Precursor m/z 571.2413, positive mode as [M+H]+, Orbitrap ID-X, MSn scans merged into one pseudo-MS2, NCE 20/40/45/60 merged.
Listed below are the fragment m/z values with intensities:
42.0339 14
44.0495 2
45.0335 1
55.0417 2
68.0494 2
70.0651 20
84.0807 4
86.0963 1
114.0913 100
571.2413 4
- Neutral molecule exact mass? 570.2339
- What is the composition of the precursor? C29H31N8O5+
- Peak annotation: 114.0913 C6H12NO+, 84.0807 C5H10N+, 70.0651 C4H8N+, 42.0339 C2H4N+
- Which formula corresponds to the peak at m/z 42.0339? C2H4N+
- Neutral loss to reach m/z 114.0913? C23H19N7O4
- Formula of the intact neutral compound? C29H30N8O5
- Note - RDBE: 19
- Functional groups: amide; tertiary amine; benzene ring; pyridine; morpholine; imidazole
- Structure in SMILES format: c1(N)nonc1-c1nc2cnc(Oc3cccc(NC(=O)c4ccc(OCCN5CCOCC5)cc4)c3)cc2n1CC
